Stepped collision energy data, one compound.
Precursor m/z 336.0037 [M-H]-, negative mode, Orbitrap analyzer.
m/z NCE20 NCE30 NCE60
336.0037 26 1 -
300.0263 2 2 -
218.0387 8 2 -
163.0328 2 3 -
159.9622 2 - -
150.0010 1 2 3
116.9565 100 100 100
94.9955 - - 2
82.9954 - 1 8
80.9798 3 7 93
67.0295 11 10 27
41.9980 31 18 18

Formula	C14H12ClN3OS2
Smiles	O=C(NCC(c1cccs1)n1cccn1)c1ccc(Cl)s1
